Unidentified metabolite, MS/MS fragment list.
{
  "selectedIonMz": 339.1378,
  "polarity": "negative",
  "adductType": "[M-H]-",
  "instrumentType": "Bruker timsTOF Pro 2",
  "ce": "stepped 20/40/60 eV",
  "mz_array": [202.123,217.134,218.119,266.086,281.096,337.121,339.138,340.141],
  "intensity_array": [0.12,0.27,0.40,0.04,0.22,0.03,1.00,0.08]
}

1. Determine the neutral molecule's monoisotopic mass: 340.1457
2. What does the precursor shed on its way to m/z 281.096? C3H6O
3. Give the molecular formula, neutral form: C16H24N2O4S
4. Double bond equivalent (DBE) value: 6
5. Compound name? 4-(3,3-dimethylpyrrolidine-1-carbonyl)-N-(1-hydroxypropan-2-yl)benzene-1-sulfonamide
6. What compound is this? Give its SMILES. CC(CO)NS(=O)(=O)c1ccc(C(=O)N2CCC(C)(C)C2)cc1
